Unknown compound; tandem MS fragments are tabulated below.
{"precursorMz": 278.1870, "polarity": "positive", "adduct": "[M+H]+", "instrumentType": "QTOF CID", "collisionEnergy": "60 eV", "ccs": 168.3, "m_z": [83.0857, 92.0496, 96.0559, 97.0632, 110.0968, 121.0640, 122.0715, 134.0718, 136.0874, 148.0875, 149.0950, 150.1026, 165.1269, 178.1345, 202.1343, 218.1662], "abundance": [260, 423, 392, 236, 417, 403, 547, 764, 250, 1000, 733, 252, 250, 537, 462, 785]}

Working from [M+H]+: M = 278.1870 - 1.0073 = 277.1797 Da.
8 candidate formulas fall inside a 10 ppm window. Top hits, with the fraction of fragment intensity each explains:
C12H24FN3O3 -1.6 ppm, 22%
C15H23N3O2 +2.5 ppm, 100%
C13H28NO3P -3.5 ppm, 19%
C8H20FN9O +8.1 ppm, 58%
Final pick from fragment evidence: C15H23N3O2, at +2.5 ppm, RDBE 6.
Diagnostic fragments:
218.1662 C13H20N3+, loss of C2H4O2
178.1345 C10H16N3+, loss of C5H8O2
148.0875 C8H10N3+, loss of C7H14O2
134.0718 C7H8N3+, loss of C8H16O2
122.0715 C6H8N3+, loss of C9H16O2
Verdict: COC(=O)C1CCc2nnc(CC3CCCC3)n2CC1 (formula C15H23N3O2).
